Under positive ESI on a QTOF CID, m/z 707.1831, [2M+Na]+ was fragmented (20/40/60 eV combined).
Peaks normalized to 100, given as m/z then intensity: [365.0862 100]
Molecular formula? C14H16F2N4O2S. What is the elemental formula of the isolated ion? C28H32F4N8NaO4S2+.
